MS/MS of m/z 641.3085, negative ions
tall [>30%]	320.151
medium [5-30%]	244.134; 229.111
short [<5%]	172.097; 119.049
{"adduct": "[2M-H]-", "formula": "C17H23NO5", "fragments": "320.151 C17H22NO5-, 244.134 C15H18NO2-", "smiles": "C1CC(COC)(C(=O)O)CCN1C(=O)C(OC)c1ccccc1", "instrument": "Bruker timsTOF Pro 2", "collision_energy": "40 eV", "ccs": "255.7"}
